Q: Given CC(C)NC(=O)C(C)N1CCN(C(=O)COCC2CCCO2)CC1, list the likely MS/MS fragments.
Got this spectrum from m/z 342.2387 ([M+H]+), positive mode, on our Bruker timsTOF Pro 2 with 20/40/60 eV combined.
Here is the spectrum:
ABUNDANT (over 30%): [255.171 342.240]
LESS ABUNDANT (5 to 30%): [85.065 113.108 125.108 171.113 212.128]
LOW ABUNDANCE (up to 5%): [67.054 70.065 82.065 98.084 115.076 128.071 186.114]
